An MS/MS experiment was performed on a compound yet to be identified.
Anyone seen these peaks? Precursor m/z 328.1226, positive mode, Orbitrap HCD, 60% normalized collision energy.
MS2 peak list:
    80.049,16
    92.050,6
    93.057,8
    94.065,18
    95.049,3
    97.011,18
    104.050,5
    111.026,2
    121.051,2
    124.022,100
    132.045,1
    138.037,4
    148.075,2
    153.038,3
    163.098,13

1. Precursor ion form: [M+H]+
2. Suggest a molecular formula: C16H17N5OS
3. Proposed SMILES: CC(C)c1nnc2ccc(SCC(=O)Nc3ccccc3)nn12
